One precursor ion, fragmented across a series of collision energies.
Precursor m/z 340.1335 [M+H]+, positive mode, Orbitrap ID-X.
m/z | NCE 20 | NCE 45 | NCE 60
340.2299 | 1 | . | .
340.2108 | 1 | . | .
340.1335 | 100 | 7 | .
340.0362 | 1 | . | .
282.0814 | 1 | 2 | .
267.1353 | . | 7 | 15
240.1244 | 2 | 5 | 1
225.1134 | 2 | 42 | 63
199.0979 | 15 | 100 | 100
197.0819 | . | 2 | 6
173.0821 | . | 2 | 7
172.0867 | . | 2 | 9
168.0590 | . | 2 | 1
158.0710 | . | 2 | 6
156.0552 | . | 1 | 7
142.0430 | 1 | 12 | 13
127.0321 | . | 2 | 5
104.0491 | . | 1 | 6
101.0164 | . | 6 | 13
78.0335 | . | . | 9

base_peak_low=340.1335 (C16H18N7S+); base_peak_high=199.0979 (C11H11N4+)
Main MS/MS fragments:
225.1134 C13H13N4+; 199.0979 C11H11N4+; 142.0430 C5H8N3S+; 101.0164 C3H5N2S+
Which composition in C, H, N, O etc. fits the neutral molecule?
C16H17N7S
Please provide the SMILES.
Cc1nsc(N2CCN(c3ccc(-c4cccnc4)nn3)CC2)n1
